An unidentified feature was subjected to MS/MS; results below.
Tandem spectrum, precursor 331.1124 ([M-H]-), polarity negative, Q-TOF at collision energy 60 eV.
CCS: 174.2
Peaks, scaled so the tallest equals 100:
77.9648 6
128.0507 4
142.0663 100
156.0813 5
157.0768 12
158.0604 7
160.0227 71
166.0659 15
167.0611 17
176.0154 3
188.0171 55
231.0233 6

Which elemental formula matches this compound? C17H20N2O3S. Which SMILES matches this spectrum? Cc1ccc2ncccc2c1S(=O)(=O)NC1CC(O)C12CCC2.
